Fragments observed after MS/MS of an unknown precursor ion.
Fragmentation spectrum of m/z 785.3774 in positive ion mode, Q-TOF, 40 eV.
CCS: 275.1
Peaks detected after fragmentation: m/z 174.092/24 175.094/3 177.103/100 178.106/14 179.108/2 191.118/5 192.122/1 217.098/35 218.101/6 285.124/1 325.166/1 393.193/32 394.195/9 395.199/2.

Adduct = [2M+H]+
Formula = C22H24N4O3
Smiles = COc1ccc2[nH]cc(CCNC(=O)Nc3ccc(NC(=O)C4CC4)cc3)c2c1
